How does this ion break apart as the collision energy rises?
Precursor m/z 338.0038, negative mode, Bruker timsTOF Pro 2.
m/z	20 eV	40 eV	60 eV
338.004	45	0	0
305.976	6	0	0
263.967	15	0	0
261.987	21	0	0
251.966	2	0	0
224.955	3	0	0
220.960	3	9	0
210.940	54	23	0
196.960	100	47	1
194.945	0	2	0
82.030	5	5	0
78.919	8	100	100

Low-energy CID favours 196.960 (C8H6BrO-), whereas high-energy CID favours 78.919 (Br-).
Adduct: [M-H]-
Fragments: 263.967 C11H7BrNO2-; 261.987 C12H9BrNO-; 210.940 C8H4BrO2-; 196.960 C8H6BrO-; 78.919 Br-
Formula: C14H14BrNO4
Smiles: COC(=O)C1(NC(=O)C2COc3ccc(Br)cc32)CC1
